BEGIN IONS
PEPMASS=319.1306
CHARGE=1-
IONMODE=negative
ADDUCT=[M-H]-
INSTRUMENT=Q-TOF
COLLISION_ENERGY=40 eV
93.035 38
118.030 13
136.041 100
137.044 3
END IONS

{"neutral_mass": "320.1372", "fragments": "136.041 C7H6NO2-; 118.030 C7H4NO-; 93.035 C6H5O-", "formula": "C16H20N2O5", "groups": "carboxylic acid, amide, benzene ring, piperidine", "smiles": "CC1CCCN(C(=O)COc2ccc(C(N)=O)cc2)C1C(=O)O"}
